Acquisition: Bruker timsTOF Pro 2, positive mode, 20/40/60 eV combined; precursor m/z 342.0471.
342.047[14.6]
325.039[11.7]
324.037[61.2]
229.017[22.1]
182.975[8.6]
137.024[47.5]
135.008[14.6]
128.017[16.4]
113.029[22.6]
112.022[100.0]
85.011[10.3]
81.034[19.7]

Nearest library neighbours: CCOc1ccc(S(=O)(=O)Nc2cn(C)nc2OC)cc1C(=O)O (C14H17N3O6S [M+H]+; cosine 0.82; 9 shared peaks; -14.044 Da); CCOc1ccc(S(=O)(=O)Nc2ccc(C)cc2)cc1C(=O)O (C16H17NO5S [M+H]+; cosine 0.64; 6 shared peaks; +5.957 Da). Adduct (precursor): [M+H]+. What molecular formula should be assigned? C14H15NO5S2. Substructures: carboxylic acid; sulfonamide; benzene ring; thiophene. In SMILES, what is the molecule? CCOc1ccc(S(=O)(=O)Nc2cscc2C)cc1C(=O)O.
